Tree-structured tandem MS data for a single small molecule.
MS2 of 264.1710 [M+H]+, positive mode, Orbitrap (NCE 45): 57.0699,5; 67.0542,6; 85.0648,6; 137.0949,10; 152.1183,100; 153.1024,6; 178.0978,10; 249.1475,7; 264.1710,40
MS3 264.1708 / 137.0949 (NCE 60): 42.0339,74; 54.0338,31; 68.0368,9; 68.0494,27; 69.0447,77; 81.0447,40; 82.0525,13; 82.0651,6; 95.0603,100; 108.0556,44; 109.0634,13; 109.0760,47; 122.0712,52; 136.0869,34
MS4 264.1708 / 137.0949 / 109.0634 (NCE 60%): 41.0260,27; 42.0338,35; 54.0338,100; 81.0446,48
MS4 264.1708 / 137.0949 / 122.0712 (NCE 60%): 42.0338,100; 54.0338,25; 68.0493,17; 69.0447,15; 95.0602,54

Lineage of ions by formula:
C14H22N3O2+, minus C7H11O2 gives C7H11N3+, minus C2H4 gives C5H7N3+
C14H22N3O2+, minus C7H11O2 gives C7H11N3+, minus CH3 gives C6H8N3+
Which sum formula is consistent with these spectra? C14H21N3O2
Molecular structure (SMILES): CC(C)(C)c1ncc(NC(=O)C2CCOCC2)cn1
